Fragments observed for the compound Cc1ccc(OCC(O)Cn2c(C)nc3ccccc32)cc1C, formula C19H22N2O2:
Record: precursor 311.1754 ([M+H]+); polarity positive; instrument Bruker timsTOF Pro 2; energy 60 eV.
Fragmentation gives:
dominant (above 30% of base peak): 131.061 [C8H7N2+], 145.077 [C9H9N2+]. intermediate (5-30%): 133.077 [C8H9N2+], 146.084 [C9H10N2+], 104.051, 92.050, 173.108 [C11H13N2+], 157.077 [C10H9N2+], 105.071 [C8H9+], 77.040 [C6H5+]. minor (below 5%): 91.056 [C7H7+], 175.087 [C10H11N2O+].
